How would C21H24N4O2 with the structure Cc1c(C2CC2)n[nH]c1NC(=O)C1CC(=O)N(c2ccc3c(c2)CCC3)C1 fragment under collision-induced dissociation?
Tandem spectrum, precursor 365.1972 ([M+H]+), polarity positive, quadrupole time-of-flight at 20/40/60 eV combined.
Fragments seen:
**tall, 30-100%** 365.198, 220.109, 192.114, 174.103, 146.097
**medium, 5-30%** 228.102, 138.103, 118.071
Collision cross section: 196.9
